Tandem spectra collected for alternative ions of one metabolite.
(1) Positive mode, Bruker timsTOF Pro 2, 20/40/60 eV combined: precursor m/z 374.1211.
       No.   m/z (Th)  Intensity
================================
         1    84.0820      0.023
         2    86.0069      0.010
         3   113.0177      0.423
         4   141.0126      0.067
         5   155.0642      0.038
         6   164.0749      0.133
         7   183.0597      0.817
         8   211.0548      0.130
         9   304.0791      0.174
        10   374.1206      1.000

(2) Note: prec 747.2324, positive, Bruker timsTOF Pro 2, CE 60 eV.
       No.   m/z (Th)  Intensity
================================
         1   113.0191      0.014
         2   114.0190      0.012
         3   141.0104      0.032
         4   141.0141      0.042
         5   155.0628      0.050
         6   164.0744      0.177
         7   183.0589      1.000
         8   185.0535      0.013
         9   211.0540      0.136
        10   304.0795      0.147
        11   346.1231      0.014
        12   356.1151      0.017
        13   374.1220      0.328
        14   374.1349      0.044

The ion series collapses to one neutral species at 373.1138 from 374.1211 as [M+H]+; 373.1126 from 747.2324 as [2M+H]+.
Chemical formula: C15H23N3O4S2. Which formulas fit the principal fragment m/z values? from the [2M+H]+ precursor, 183.0589 C8H11N2OS+, 164.0744 C6H14NO2S+, 155.0628 C7H11N2S+, 141.0104 C5H5N2OS+. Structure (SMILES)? CCN(C(=O)Cc1csc(NC(=O)C(C)C)n1)C1CCS(=O)(=O)C1.
